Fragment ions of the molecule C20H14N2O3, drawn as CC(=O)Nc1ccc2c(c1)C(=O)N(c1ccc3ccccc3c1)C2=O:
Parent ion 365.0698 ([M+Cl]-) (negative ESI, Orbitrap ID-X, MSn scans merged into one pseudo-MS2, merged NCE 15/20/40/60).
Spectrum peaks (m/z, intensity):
41.9984/5
117.0458/10
160.0276/2
285.0667/5
286.0748/4
287.0826/42
329.0930/100
